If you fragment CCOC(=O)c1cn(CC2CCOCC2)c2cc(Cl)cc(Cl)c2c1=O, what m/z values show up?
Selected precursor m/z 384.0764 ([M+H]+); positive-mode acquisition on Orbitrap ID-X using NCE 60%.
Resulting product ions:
+++, over 30%: 69.069; 81.069; 99.080
++, 5 to 30%: 43.018; 55.054; 57.033; 79.054; 257.972
+, up to 5%: 41.038; 53.002; 67.054; 239.961
